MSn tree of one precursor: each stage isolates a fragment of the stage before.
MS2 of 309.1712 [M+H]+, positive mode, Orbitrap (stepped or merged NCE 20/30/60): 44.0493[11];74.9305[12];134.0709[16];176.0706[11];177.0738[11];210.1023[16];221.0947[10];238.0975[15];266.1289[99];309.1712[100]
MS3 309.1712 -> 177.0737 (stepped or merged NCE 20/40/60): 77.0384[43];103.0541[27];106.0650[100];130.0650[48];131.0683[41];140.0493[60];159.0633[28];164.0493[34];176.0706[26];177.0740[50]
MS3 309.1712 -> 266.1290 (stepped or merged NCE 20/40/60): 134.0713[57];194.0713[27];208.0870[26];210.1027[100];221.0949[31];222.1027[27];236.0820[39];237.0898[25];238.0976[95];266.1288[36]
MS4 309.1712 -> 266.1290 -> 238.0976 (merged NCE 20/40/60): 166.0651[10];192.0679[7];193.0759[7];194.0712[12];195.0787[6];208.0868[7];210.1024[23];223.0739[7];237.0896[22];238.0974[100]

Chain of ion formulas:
C18H21N4O+ -(C2H5N)-> C16H16N3O+ -(C2H4)-> C14H12N3O+
Formula	C18H20N4O
Smiles	CCOc1ccccc1-c1c(C#N)c(N)nc2c1CN(C)CC2
